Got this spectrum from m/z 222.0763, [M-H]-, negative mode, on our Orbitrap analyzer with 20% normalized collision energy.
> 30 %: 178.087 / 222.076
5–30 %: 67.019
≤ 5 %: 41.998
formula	C11H13NO4
neutral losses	CO2 (carbon dioxide) to 178.087
smiles	O=C(O)C1CCCN(C(=O)c2ccco2)C1
